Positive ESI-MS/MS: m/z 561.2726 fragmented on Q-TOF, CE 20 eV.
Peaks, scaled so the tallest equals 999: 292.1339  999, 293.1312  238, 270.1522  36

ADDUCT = [2M+Na]+
FORMULA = C17H19NO2
